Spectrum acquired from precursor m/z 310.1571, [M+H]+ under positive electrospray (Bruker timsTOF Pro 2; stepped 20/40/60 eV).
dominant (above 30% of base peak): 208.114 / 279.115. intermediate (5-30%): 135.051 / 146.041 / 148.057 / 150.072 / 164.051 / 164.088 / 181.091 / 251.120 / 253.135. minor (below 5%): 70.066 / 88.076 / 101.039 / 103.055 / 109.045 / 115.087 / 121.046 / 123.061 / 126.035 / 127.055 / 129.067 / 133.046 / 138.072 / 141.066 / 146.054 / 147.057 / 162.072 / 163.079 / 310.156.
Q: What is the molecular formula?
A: C15H20FN3O3
Q: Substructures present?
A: amide; tertiary amine; urea; benzene ring; morpholine; aryl fluoride
Q: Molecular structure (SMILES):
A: CNC(=O)NC(=O)C(C)N1CCOC(c2cccc(F)c2)C1
